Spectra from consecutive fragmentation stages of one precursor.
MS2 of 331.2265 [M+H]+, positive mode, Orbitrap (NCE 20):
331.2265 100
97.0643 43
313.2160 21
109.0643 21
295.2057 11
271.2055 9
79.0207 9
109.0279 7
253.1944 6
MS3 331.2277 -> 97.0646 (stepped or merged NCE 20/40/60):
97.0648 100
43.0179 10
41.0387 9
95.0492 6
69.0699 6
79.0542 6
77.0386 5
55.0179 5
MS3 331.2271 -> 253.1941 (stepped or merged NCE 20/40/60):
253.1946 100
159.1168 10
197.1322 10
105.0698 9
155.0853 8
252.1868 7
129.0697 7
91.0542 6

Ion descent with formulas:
C21H31O3+ -(C15H22O2)-> C6H9O+
C21H31O3+ -(C2H6O3)-> C19H25+
Formula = C21H30O3
Class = Steroids and steroid derivatives / Pregnane steroids
Name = hydroxyprogesterone
Smiles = CC(=O)C1(O)CCC2C3CCC4=CC(=O)CCC4(C)C3CCC21C
Main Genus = Homo
